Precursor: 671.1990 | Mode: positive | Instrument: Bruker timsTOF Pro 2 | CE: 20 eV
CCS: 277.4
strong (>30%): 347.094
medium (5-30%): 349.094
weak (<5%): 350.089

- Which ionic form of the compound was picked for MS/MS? [2M+Na]+
- What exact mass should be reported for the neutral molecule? 324.1045
- Give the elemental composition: C17H16N4OS
- Annotated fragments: 347.094 C17H16N4NaOS+
